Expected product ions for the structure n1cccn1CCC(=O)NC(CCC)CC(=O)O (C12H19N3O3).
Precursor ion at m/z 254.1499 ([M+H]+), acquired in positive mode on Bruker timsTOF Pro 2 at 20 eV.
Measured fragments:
69.045 ... 5 <C3H5N2+> / 72.081 ... 4 <C4H10N+> / 97.065 ... 16 <C6H9O+> / 123.056 ... 74 <C6H7N2O+> / 126.092 ... 59 <C7H12NO+> / 168.103 ... 100 <C9H14NO2+> / 186.113 ... 30 <C9H16NO3+> / 254.151 ... 12 <C12H20N3O3+>
Collision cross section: 159.4
